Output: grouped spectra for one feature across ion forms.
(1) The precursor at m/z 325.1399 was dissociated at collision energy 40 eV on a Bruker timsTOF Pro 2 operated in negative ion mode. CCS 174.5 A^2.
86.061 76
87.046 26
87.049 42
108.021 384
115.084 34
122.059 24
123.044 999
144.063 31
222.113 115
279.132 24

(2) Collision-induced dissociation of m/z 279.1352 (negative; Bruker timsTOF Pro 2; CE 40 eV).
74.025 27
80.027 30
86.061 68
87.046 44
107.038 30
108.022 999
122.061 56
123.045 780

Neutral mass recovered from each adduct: 280.1417 from 325.1399 as [M+HCOO]-, 280.1425 from 279.1352 as [M-H]-.
FORMULA: C14H20N2O4
FRAGMENTS: from the [M+HCOO]- precursor, 222.113 C12H16NO3-, 123.044 C7H7O2-, 108.021 C6H4O2-, 86.061 C4H8NO-
SMILES: NC(=O)C(C)(C)CNC(=O)COc1cccc(OC)c1
